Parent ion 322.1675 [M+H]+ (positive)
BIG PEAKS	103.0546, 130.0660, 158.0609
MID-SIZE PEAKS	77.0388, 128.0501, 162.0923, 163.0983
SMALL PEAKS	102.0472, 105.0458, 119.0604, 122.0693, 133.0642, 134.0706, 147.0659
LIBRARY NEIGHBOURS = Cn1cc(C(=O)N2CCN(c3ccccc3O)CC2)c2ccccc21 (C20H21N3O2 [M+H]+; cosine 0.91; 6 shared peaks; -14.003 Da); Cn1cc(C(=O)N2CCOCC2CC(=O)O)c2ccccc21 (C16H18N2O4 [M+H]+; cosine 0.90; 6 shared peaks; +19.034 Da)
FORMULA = C18H19N5O
PRECURSOR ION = C18H20N5O+
SMILES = CNc1cc2c(nn1)CCN(C(=O)c1cn(C)c3ccccc13)C2
INSTRUMENT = Bruker timsTOF Pro 2
COLLISION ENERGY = 60 eV
CCS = 181.5
